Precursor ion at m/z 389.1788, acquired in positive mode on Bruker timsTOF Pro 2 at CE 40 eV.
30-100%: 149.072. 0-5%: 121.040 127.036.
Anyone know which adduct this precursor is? [M+H]+. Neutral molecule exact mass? 388.1711. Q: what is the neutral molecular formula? C20H22F2N4O2. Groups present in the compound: amide, lactam, benzene ring, pyrazole, aryl fluoride. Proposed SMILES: O=C(NC1CCCN(Cc2ccc(F)cc2F)C1=O)c1cnn2c1CCCC2.
